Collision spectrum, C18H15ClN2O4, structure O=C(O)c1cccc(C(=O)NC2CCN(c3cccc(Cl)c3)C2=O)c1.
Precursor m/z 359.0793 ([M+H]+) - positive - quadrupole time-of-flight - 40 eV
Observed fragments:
Intense (above 30% of base peak):
149.0244
Moderate (5-30%):
121.0288; 166.0427; 194.0377
Faint (below 5%):
130.0656; 131.0732; 138.0110; 140.0266
